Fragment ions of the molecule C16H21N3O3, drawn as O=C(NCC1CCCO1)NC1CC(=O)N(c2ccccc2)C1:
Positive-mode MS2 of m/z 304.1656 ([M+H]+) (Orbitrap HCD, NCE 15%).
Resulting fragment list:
idx & Product m/z & Abund \\
1 & 102.091 & 1.00 \\
2 & 160.075 & 0.39 \\
3 & 304.166 & 0.33 \\
4 & 145.097 & 0.29 \\
5 & 177.102 & 0.16 \\
6 & 85.065 & 0.04 \\
